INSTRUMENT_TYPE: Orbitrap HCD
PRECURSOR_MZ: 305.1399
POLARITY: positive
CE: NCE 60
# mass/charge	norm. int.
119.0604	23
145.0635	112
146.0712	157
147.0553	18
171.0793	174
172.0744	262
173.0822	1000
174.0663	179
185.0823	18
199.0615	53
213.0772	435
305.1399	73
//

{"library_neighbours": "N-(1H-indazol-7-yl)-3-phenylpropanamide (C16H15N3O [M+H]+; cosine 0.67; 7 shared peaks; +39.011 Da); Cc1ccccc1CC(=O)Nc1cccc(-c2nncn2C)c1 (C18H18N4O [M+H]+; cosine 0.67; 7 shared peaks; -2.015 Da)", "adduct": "[M+H]+", "neutral_mass": "304.1324", "formula": "C18H16N4O", "fragments": "213.0772 C11H9N4O+, 199.0615 C10H7N4O+, 173.0822 C9H9N4+, 172.0744 C9H8N4+", "neutral_losses": "C7H8 (toluene) to 213.0772", "smiles": "O=C(CCc1ccccc1)Nc1cnc(-c2cccnc2)nc1", "name": "3-PHENYL-N-[2-(PYRIDIN-3-YL)PYRIMIDIN-5-YL]PROPANAMIDE"}
